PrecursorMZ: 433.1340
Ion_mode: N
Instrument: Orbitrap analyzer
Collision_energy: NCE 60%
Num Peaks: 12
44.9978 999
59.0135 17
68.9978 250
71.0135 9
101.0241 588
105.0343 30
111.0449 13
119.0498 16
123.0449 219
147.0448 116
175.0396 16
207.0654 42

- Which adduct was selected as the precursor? [M+HCOO]-
- Give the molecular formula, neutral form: C17H24O10
- Note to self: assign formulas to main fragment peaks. 207.0654 C11H11O4-; 147.0448 C9H7O2-; 123.0449 C7H7O2-; 105.0343 C7H5O-; 101.0241 C4H5O3-; 68.9978 C3HO2-; 44.9978 CHO2-
- Which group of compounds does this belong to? Prenol lipids / Terpene glycosides
- NP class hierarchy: Terpenoids > Monoterpenoids > Iridoids monoterpenoids
- Canonical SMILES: COC(=O)C1=COC(OC2OC(CO)C(O)C(O)C2O)C2C(CO)=CCC12
- Can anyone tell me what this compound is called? Geniposide
